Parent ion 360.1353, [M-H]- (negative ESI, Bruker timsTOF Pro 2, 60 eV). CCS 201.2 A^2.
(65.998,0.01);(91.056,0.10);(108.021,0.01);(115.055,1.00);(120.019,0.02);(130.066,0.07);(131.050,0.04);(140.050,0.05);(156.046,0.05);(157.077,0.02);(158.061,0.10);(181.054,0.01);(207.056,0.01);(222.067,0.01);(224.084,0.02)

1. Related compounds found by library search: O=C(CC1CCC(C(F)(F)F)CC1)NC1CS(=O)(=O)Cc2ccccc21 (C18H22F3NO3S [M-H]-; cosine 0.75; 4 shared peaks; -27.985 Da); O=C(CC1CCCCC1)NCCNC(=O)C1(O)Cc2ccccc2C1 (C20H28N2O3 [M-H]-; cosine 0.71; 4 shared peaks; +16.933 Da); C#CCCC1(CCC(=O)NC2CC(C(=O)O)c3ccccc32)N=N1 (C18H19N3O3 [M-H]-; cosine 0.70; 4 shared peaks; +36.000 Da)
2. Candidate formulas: C21H19N3O3 (-0.2 ppm), C19H21F2N3S (+0.4 ppm), C15H20N7O2P (+2.7 ppm), C18H20FN3O4 (-3.3 ppm), C14H24FN5OS2 (+5.4 ppm); 80 CHNOPSFCl formulas within 10 ppm
3. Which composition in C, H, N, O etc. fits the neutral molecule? C21H19N3O3
4. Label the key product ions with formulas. 158.061 C10H8NO-, 115.055 C9H7-, 91.056 C7H7-
5. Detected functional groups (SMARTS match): carboxylic acid, amide, benzene ring, pyrazole
6. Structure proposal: O=C(NC1(C(=O)O)Cc2ccccc2C1)c1cnn(Cc2ccccc2)c1
7. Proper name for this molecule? 2-(1-benzyl-1H-pyrazole-4-amido)-2,3-dihydro-1H-indene-2-carboxylic acid
